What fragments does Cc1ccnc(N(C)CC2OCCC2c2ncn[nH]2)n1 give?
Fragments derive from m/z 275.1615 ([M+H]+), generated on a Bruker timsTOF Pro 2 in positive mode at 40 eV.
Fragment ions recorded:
> 30 %	152.082 [C7H10N3O+] / 124.087 [C6H10N3+] / 122.072 [C6H8N3+] / 110.072 [C5H8N3+]
5–30 %	148.087 [C8H10N3+] / 136.087 [C7H10N3+] / 134.072 [C7H8N3+] / 109.064 / 108.056 [C5H6N3+] / 96.056 [C4H6N3+] / 83.049 [C5H7O+] / 82.041 [C3H4N3+]
CCS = 160.5
